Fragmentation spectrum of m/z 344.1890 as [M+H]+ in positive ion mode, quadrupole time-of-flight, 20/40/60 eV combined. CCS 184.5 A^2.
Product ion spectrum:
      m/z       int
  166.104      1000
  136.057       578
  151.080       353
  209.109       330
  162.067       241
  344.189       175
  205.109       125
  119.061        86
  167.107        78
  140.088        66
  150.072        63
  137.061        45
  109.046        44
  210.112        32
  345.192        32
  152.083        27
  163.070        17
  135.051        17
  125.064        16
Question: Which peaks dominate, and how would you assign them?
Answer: 209.109 C11H14FN2O+; 205.109 C10H13N4O+; 166.104 C10H13FN+; 162.067 C8H8N3O+; 151.080 C9H10FN+; 150.072 C9H9FN+; 140.088 C8H11FN+; 136.057 C8H7FN+
Question: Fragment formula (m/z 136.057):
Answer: C8H7FN+
Question: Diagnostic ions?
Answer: 109.046 = fluorobenzyl
Question: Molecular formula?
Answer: C18H22FN5O
Question: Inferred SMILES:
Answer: CC(NC(=O)N1CCc2nccnc2C1)c1cc(F)ccc1N(C)C
Question: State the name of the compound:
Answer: N-{1-[2-(dimethylamino)-5-fluorophenyl]ethyl}-5H,6H,7H,8H-pyrido[3,4-b]pyrazine-6-carboxamide
